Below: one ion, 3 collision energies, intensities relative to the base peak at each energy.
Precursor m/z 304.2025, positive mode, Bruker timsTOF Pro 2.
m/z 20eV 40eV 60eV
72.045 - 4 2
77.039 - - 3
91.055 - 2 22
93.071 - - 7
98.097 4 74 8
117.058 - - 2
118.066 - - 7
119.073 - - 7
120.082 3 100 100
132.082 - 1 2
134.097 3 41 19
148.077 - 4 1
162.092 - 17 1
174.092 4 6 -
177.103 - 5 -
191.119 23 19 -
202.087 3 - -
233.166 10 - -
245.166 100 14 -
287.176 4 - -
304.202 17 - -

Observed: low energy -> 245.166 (C15H21N2O+) base peak; high energy -> 120.082 (C8H10N+) base peak.
- Adduct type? [M+H]+
- Write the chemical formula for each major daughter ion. 245.166 C15H21N2O+, 191.119 C11H15N2O+, 162.092 C10H12NO+, 134.097 C9H12N+, 120.082 C8H10N+, 98.097 C6H12N+, 91.055 C7H7+
- From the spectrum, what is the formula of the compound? C17H25N3O2
- Top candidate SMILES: Cc1cccc(N(CCC(N)=O)CC(=O)NC2CCCC2)c1
